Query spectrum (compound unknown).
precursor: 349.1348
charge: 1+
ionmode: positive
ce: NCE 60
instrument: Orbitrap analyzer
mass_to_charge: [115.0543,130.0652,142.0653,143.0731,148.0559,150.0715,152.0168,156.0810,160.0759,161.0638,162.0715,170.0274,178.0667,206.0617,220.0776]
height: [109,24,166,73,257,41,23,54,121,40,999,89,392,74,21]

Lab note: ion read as [M+H]+, so M = 349.1348 - 1.0073 = 348.1275 Da.
At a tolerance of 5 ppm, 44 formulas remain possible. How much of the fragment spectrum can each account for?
C12H19F2N6O2P 0.0 ppm, 99%
C21H17FN2O2 +0.3 ppm, 99%
C11H15F3N8O2 +1.5 ppm, 98%
C8H16F4N8O3 -1.8 ppm, 95%
C18H18F2N2O3 -2.9 ppm, 99%
C21H17FN2O2 and C18H18F2N2O3 explain the fragments about equally well. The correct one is C21H17FN2O2 (+0.3 ppm, RDBE 14).
Candidate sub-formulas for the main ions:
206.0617 C11H9FNO2+, loss of C10H9N
178.0667 C10H9FNO+, loss of C11H9NO
162.0715 C10H9FN+, loss of C11H9NO2
160.0759 C10H10NO+, loss of C11H8FNO
148.0559 C9H7FN+, loss of C12H11NO2
143.0731 C10H9N+, loss of C11H9FNO2
142.0653 C10H8N+, loss of C11H10FNO2
Assign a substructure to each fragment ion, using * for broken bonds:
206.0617 *c1c(C)n(CC(=O)O)c2ccc(F)cc12
148.0559 *c1c(C)n(*)c2ccc(F)cc12
143.0731 *Cc1ccc2ccccc2n1
142.0653 *Cc1ccc2ccccc2n1
What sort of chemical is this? Organoheterocyclic compounds > Indoles and derivatives > Indolyl carboxylic acids and derivatives
The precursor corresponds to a C21H17FN2O2 species with structure Cc1c(Cc2ccc3ccccc3n2)c2cc(F)ccc2n1CC(=O)O.
